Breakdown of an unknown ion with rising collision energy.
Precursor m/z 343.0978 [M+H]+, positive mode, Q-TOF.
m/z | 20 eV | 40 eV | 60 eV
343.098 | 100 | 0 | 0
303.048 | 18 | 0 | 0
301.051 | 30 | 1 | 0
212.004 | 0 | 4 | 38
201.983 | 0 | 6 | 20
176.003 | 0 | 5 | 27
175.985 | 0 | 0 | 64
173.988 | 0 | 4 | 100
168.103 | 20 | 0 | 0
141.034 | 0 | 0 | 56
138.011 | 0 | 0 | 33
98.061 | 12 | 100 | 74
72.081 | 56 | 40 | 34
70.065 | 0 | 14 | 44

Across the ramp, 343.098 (C16H21Cl2N2O2+) is the base peak at the low end and 173.988 (C7H6Cl2N+) at the high end.
Q: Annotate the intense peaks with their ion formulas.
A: 301.051 C13H15Cl2N2O2+; 212.004 C10H8Cl2N+; 201.983 C8H6Cl2NO+; 176.003 C7H8Cl2N+; 173.988 C7H6Cl2N+; 168.103 C9H14NO2+; 138.011 C7H5ClN+; 98.061 C5H8NO+
Q: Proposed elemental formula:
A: C16H20Cl2N2O2
Q: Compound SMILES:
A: Cc1c(Cl)cc(NC(=O)C2CCC(=O)N(C(C)C)C2)cc1Cl
